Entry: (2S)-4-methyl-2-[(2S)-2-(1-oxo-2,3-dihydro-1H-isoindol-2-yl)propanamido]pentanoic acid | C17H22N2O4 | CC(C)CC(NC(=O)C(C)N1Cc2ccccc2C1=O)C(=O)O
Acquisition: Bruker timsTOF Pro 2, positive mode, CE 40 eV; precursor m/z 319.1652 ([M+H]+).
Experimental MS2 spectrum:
91.055 4 C7H7+
119.050 6 C8H7O+
132.045 6 C8H6NO+
160.076 100 C10H10NO+
CCS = 263.3
